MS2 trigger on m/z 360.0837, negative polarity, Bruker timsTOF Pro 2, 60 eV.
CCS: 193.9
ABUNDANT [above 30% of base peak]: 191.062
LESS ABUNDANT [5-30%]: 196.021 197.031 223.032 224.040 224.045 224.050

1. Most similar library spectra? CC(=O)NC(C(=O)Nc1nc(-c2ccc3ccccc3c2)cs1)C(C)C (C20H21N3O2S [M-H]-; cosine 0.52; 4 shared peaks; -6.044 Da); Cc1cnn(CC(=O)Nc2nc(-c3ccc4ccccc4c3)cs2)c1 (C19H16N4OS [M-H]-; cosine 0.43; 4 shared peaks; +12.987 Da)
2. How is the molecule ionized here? [M-H]-
3. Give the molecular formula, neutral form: C17H19N3O2S2
4. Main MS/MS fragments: 224.040 C13H8N2S-; 223.032 C13H7N2S-; 197.031 C12H7NS-
5. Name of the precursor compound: 6-{[(3-cyanophenyl)methyl]sulfanyl}-N,N-diethylpyridine-3-sulfonamide
6. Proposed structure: CCN(CC)S(=O)(=O)c1ccc(SCc2cccc(C#N)c2)nc1
